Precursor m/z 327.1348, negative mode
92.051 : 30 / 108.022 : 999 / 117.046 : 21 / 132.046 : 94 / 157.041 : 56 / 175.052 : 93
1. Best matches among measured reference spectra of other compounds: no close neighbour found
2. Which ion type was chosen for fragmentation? [M-H]-
3. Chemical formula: C18H20N2O4
4. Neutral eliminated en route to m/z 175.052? C9H12O2
5. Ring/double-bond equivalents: 10
6. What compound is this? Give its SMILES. CCCOc1ccc(OCC(=O)Nc2ccc(C(N)=O)cc2)cc1
7. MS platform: Bruker timsTOF Pro 2
8. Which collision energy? 60 eV
9. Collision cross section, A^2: 191.1
